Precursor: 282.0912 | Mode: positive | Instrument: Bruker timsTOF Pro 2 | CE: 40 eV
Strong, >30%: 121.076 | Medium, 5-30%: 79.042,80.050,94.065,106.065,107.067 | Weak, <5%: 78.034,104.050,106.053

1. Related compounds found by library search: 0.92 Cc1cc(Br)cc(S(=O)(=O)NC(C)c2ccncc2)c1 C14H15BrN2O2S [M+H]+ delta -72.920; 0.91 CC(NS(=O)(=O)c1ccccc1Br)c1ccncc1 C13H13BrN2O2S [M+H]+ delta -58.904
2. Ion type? [M+H]+
3. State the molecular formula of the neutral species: C12H15N3O3S
4. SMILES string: Cc1noc(C)c1S(=O)(=O)NC(C)c1ccncc1
